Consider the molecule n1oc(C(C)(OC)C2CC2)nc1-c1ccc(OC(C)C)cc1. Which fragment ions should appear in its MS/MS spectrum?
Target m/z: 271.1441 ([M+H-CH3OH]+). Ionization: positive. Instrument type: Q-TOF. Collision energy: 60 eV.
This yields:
- large (>30%): 81.0346 [C5H5O+] 133.0402 [C7H5N2O+]
- medium (5-30%): 93.0338 [C6H5O+] 185.0714 [C11H9N2O+]
- small (<5%): 78.0351 105.0453 [C6H5N2+] 106.0292 172.0640 [C10H8N2O+]
